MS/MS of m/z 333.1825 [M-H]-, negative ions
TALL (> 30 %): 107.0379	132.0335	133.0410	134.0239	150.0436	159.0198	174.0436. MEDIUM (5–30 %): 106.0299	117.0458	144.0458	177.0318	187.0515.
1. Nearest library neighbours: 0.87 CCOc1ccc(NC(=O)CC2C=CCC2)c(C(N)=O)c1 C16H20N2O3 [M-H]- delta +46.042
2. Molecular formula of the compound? C18H26N2O4
3. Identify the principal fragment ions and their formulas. 133.0410 C7H5N2O-, 132.0335 C7H4N2O-, 107.0379 C6H5NO-
4. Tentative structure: CCOc1ccc(NC(=O)CCCC2CCOCC2)c(C(N)=O)c1
5. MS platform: Bruker timsTOF Pro 2
6. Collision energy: 60 eV
7. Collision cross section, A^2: 187.3
